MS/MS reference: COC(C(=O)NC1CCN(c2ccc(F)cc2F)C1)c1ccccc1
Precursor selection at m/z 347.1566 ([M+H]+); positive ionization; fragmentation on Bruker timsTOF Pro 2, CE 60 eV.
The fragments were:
182.076  4, 180.062  69 [C10H8F2N+], 160.056  10, 153.052  4 [C9H7F2+], 142.047  24 [C7H6F2N+], 140.031  100 [C7H4F2N+], 133.045  13 [C9H6F+], 128.062  14, 127.036  4 [C7H5F2+], 121.065  19 [C8H9O+], 120.025  6 [C7H3FN+], 113.020  7 [C6H3F2+], 105.034  5 [C7H5O+], 95.029  7 [C6H4F+], 91.055  55 [C7H7+], 77.039  12 [C6H5+]
Collision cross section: 179.8
